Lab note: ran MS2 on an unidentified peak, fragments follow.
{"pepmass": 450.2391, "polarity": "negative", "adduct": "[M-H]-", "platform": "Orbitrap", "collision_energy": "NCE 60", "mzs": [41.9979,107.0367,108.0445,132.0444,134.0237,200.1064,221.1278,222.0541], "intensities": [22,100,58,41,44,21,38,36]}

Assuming [M-H]-, subtracting the adduct gives 450.2391 + 1.0073 = 451.2464 Da for the neutral.
Neutral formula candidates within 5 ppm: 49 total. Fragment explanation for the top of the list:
C21H34ClN7O2 +0.3 ppm, 90%
C20H34N7O3P +0.7 ppm, 90%
C26H33N3O4 -1.6 ppm, 100%
C19H30FN9O3 +1.8 ppm, 90%
The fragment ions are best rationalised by C26H33N3O4 (delta -1.6 ppm, RDBE 12).
Product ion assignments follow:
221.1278 C12H17N2O2-, loss of C14H15NO2
134.0237 C7H4NO2-, loss of C19H28N2O2
132.0444 C8H6NO-, loss of C18H26N2O3
108.0445 C6H6NO-, loss of C20H26N2O3
107.0367 C6H5NO-, loss of C20H27N2O3
Annotation: CCC(C)C(C(=O)Nc1cccc(OCCN2CCOCC2)c1)N1Cc2ccccc2C1=O, C26H33N3O4
